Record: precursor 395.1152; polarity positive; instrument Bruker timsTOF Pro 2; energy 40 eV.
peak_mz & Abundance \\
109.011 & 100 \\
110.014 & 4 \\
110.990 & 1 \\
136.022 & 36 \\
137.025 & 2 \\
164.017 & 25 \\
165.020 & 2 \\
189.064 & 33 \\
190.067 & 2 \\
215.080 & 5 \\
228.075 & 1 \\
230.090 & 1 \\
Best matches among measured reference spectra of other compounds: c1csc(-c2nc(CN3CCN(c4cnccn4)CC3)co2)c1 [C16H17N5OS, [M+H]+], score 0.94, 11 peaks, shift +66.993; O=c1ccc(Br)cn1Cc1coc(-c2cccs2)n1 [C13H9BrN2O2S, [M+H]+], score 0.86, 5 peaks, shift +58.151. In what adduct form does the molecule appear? [M+H]+. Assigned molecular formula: C18H17F3N4OS. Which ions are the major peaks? 215.080 C10H10F3N2+, 189.064 C8H8F3N2+, 164.017 C8H6NOS+. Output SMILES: N1(c2cc(C(F)(F)F)ccn2)CCN(Cc2coc(-c3cccs3)n2)CC1.
